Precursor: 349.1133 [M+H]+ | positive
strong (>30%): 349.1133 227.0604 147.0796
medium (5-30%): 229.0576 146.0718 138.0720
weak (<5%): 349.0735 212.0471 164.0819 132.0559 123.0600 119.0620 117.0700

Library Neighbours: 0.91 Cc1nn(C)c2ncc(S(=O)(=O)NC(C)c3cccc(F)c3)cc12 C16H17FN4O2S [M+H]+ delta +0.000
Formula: C16H17FN4O2S
Precursor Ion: C16H18FN4O2S+
Smiles: Cc1nn(C)c2ncc(S(=O)(=O)NC(C)c3ccc(F)cc3)cc12
Instrument: Bruker timsTOF Pro 2
Collision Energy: stepped 20/40/60 eV
Ccs: 172.8
